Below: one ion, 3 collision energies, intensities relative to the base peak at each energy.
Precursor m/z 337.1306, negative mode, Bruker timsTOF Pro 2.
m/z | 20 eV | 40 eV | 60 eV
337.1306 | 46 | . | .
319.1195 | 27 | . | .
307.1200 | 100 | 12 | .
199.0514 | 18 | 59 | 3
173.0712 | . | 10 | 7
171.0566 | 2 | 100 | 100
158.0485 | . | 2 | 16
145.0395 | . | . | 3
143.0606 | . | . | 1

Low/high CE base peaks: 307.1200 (C17H15N4O2-) / 171.0566 (C10H7N2O-).
Question: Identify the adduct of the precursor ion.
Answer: [M-H]-
Question: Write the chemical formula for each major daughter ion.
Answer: 319.1195 C18H15N4O2-, 307.1200 C17H15N4O2-, 199.0514 C11H7N2O2-, 173.0712 C10H9N2O-, 171.0566 C10H7N2O-, 158.0485 C9H6N2O-
Question: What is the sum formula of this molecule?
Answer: C18H18N4O3
Question: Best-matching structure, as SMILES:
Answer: O=C(CCc1nc2ccccc2c(=O)[nH]1)NC(CO)c1ccccn1
